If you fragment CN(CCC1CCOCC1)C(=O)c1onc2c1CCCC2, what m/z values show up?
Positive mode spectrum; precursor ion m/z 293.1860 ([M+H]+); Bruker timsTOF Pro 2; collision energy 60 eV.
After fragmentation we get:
67.056 48
77.040 196
80.014 999
81.035 119
91.055 67
93.058 40
93.071 46
94.066 325
95.086 75
113.097 57
122.061 113
150.056 795
CCS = 173.1
